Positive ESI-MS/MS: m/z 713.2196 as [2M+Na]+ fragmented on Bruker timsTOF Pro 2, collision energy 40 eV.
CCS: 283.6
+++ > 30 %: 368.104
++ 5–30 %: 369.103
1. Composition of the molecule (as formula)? C17H19N3O3S
2. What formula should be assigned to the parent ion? C34H38N6NaO6S2+
3. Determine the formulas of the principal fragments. 368.104 C17H19N3NaO3S+
